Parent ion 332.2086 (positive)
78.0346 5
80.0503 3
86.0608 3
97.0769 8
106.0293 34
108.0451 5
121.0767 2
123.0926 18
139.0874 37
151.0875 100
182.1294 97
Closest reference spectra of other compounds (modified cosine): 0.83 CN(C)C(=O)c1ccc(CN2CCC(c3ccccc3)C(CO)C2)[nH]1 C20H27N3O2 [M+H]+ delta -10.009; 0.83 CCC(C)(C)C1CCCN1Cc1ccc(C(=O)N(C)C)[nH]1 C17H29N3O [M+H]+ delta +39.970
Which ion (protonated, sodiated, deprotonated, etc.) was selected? [M+H]+
Formulas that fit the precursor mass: C17H25N5O2 (+1.5 ppm), C12H26ClN9 (+4.1 ppm), C12H25F4N5O (+5.4 ppm), C15H24F3N5 (+8.9 ppm); 16 CHNOPSFCl formulas within 10 ppm
State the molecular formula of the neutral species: C17H25N5O2
Candidate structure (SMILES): Cc1n[nH]c(C)c1C1COCCN1Cc1ccc(C(=O)N(C)C)[nH]1
Which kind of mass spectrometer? Bruker timsTOF Pro 2
CE: 40 eV
CCS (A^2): 175.8
